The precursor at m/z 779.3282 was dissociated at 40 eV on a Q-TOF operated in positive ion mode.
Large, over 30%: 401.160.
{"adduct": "[2M+Na]+", "formula": "C21H22N4O3"}
